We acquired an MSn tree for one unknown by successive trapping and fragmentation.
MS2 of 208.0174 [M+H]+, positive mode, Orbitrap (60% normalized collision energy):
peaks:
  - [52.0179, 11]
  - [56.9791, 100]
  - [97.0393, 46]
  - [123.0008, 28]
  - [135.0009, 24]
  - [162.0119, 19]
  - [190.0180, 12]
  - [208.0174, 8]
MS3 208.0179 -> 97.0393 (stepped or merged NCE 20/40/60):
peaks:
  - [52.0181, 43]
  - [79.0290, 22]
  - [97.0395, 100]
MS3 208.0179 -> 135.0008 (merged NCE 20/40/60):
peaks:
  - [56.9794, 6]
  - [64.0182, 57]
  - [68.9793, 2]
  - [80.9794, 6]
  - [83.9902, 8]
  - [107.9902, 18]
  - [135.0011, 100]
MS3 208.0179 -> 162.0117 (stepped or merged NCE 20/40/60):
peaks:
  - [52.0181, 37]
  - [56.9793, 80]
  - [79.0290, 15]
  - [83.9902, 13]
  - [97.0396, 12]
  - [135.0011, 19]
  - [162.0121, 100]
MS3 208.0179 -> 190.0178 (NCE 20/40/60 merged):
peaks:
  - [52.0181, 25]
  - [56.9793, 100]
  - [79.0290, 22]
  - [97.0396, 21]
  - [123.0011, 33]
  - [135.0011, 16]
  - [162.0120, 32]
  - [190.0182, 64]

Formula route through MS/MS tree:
C8H6N3O2S+ -(CH2O2)-> C7H4N3S+
{"formula": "C8H5N3O2S", "smiles": "O=C(O)c1csc(-c2cnccn2)n1"}
